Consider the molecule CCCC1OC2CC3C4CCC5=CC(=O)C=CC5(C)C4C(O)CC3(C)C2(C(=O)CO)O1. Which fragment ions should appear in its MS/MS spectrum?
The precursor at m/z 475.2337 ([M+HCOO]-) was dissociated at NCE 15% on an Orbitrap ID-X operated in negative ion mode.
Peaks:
intense, > 30 %: m/z 44.9979, 357.1689, 475.2318
moderate, 5–30 %: m/z 339.1585
